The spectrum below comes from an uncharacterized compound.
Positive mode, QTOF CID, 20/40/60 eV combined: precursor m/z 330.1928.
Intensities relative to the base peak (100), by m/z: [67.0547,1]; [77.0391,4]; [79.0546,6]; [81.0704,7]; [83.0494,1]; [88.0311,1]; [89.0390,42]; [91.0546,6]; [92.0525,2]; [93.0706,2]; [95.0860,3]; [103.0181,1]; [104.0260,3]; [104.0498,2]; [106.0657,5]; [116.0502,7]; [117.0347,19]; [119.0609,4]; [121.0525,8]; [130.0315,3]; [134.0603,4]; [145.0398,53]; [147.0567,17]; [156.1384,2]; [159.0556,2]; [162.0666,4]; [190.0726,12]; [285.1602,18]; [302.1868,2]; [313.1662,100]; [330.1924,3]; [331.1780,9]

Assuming [M+H]+, subtracting the adduct gives 330.1928 - 1.0073 = 329.1855 Da for the neutral.
Filtering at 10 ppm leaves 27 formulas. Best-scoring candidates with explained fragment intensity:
C17H23N5O2 +1.1 ppm, 96%
C14H24FN5O3 -2.4 ppm, 75%
C12H24ClN9 +3.7 ppm, 76%
C15H22F3N5 +8.5 ppm, 70%
C17H28FNO2S +9.3 ppm, 73%
Preferred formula C17H23N5O2 -- +1.1 ppm, RDBE 9, strongest fragment support.
Product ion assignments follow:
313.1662 C17H21N4O2+, loss of ammonia (H3N)
190.0726 C8H8N5O+, loss of C9H16O
121.0525 C5H5N4+, loss of C12H19NO2
89.0390 C7H5+, loss of C10H19N5O2
81.0704 C6H9+, loss of C11H15N5O2
79.0546 C6H7+, loss of C11H17N5O2
77.0391 C6H5+, loss of C11H19N5O2; phenyl
Fragment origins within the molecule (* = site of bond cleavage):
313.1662 *C(=O)c1ccc(-c2nnn(CCCCC3CCOCC3)n2)cc1
190.0726 *n1nnc(-c2ccc(C(N)=O)cc2)n1
121.0525 *CCCCn1nnc(*)n1
79.0546 *c1ccc(*)cc1
The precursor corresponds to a C17H23N5O2 species with structure NC(=O)c1ccc(-c2nnn(CCCCC3CCOCC3)n2)cc1.
